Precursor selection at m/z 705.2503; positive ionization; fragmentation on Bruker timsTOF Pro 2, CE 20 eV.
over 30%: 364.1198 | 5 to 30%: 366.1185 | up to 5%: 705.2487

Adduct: [2M+Na]+
Neutral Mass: 341.1297
Formula: C16H23NO5S
